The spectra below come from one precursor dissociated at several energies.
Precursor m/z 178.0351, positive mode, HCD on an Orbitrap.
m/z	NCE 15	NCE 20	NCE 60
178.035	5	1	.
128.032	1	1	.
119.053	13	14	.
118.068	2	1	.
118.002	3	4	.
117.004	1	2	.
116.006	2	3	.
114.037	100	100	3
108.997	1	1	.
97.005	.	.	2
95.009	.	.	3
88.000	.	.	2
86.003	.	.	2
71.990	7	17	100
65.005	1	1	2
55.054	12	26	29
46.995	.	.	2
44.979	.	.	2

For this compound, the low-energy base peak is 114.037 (C5H8NS+) and the high-energy base peak is 71.990 (C2H2NS+).
adduct: [M+H]+
fragments: 119.053 C5H11OS+; 114.037 C5H8NS+; 71.990 C2H2NS+; 55.054 C4H7+
formula: C6H11NOS2
smiles: C[S+]([O-])CCCCN=C=S
name: 4-Methylsulfinylbutyl isothiocyanate
main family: Brassicaceae
